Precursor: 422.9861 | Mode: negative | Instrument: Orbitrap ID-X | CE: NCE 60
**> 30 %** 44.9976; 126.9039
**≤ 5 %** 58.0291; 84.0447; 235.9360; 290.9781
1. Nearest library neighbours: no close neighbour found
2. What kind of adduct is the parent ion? [M+HCOO]-
3. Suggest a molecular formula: C12H12FIN2O3
4. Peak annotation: 44.9976 CHO2-
5. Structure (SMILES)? CC(=O)NCC1CN(c2ccc(I)c(F)c2)C(=O)O1
